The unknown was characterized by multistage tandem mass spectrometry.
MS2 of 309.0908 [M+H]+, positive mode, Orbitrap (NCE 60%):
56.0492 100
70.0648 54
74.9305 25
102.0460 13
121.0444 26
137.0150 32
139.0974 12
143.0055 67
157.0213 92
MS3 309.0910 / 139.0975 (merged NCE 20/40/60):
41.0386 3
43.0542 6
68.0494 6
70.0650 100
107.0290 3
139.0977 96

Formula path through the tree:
C14H15ClFN4O+, minus C8H4ClFO gives C6H11N4+
1. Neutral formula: C14H14ClFN4O
2. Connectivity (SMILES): O=C(CCc1c(F)cccc1Cl)N1CC(n2ccnn2)C1
